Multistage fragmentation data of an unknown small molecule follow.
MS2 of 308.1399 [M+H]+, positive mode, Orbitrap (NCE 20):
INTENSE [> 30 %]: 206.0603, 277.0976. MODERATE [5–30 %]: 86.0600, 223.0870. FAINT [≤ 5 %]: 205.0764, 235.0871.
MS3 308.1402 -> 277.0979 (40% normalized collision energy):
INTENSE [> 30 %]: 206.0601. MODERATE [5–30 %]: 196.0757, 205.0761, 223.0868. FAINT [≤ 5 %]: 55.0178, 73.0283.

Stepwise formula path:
C18H18N3O2+ -(CH5N)-> C17H13N2O2+
formula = C18H17N3O2
smiles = CNC(=O)CCNC(=O)c1ccccc1-c1ccccc1C#N
